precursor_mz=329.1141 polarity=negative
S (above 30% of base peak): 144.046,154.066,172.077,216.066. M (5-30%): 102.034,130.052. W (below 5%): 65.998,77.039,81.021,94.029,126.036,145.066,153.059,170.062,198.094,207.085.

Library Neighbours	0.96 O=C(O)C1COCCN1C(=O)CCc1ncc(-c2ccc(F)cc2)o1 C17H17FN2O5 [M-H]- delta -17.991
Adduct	[M-H]-
Formula	C17H18N2O5
Precursor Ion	C17H17N2O5-
Smiles	O=C(O)C1COCCN1C(=O)CCc1ncc(-c2ccccc2)o1
Instrument	Bruker timsTOF Pro 2
Collision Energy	40 eV
Ccs	180.4
